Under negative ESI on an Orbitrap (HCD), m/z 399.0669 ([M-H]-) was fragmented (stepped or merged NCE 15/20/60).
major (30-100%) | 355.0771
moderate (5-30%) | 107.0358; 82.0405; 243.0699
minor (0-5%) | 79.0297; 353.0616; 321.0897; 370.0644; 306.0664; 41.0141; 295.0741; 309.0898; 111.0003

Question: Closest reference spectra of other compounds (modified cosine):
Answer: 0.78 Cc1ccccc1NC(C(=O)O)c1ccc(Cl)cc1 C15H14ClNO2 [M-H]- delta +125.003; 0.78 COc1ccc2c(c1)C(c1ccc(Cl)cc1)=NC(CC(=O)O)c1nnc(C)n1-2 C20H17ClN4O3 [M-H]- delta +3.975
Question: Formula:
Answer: C19H17ClN4O2S
Question: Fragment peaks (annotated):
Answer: 355.0771 C18H16ClN4S-; 82.0405 C3H4N3-; 79.0297 C4H3N2-
Question: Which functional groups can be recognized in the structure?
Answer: carboxylic acid; benzene ring; thiophene; aryl chloride
Question: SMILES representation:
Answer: Cc1sc2c(c1C)C(c1ccc(Cl)cc1)=NC(CC(=O)O)c1nnc(C)n1-2
